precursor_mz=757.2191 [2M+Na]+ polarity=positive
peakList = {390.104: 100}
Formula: C17H16F3N3O3
Instrument: Bruker timsTOF Pro 2
Collision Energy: 40 eV
Ccs: 250.6
